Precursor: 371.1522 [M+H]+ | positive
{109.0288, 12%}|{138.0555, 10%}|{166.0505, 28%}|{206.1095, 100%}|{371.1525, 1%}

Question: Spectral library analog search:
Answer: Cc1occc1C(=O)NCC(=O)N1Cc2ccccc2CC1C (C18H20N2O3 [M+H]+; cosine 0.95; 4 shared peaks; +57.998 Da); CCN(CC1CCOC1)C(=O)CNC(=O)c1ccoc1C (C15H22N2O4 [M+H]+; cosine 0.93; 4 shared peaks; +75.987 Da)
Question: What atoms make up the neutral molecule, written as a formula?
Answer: C19H19FN4O3
Question: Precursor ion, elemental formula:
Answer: C19H20FN4O3+
Question: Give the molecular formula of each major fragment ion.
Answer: 206.1095 C11H13FN3+; 166.0505 C8H8NO3+; 138.0555 C7H8NO2+; 109.0288 C6H5O2+
Question: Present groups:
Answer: amide, aniline nitrogen, nitrile, benzene ring, piperazine, furan, aryl fluoride
Question: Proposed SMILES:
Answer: Cc1occc1C(=O)NCC(=O)N1CCN(c2cccc(F)c2C#N)CC1
Question: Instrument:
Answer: Bruker timsTOF Pro 2
Question: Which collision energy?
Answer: 20 eV
Question: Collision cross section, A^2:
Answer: 180.3
